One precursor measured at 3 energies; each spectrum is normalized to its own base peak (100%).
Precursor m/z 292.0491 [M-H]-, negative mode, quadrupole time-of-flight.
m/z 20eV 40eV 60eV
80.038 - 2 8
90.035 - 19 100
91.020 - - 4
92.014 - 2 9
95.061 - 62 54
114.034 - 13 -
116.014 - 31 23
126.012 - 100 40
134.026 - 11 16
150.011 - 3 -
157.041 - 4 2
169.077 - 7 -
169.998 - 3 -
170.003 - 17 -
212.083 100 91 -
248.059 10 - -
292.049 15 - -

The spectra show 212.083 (C12H10N3O-) as the strongest signal at low energy, with 90.035 (C6H4N-) taking its place at high energy.
Label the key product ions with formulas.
212.083 C12H10N3O-; 170.003 C7H5ClNO2-; 134.026 C7H4NO2-; 126.012 C6H5ClN-; 116.014 C7H2NO-; 95.061 C5H7N2-; 90.035 C6H4N-
Candidate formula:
C13H12ClN3O3
Which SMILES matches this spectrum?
CCc1cc(C(=O)Nc2ccc(C(=O)O)c(Cl)c2)n[nH]1
